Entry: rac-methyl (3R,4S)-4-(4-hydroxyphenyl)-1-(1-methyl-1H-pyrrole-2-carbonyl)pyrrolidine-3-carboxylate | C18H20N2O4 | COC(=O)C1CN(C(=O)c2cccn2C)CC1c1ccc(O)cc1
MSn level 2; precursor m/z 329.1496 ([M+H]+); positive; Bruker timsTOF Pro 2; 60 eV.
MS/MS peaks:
- HIGH: 80.050 [C5H6N+] / 108.045 [C6H6NO+]
- MID: 127.055 [C10H7+]
- LOW: 78.034 [C5H4N+] / 115.055 [C9H7+] / 117.071 [C9H9+]
